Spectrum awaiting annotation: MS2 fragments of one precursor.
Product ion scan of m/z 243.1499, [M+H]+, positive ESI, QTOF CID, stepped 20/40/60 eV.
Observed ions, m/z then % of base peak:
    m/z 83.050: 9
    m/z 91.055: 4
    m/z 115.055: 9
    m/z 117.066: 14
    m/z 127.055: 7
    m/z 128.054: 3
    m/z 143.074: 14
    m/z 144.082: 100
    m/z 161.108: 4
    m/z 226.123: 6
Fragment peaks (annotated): 144.082 C10H10N+; 143.074 C10H9N+; 127.055 C10H7+; 115.055 C9H7+; 83.050 C5H7O+
Seeing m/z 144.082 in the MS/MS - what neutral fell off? C5H9NO
Top-ranked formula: C15H18N2O
Suggested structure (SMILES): CC1CC1C(=O)NCCc1c[nH]c2ccccc12
